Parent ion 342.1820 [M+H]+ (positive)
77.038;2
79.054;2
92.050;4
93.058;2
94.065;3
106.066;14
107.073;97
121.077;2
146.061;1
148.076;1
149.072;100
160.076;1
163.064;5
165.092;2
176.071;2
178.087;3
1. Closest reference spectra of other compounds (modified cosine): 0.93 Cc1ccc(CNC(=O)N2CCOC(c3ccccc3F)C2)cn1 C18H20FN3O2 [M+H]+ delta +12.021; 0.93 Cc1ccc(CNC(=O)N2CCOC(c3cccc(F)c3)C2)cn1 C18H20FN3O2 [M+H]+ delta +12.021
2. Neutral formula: C19H23N3O3
3. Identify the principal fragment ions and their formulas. 149.072 C8H9N2O+, 107.073 C7H9N+, 106.066 C7H8N+
4. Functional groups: methoxy, urea, benzene ring, pyridine
5. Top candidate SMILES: COc1cc2c(cc1OC)CN(C(=O)NCc1ccc(C)nc1)CC2
6. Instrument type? Bruker timsTOF Pro 2
7. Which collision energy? 60 eV
8. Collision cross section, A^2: 170.7
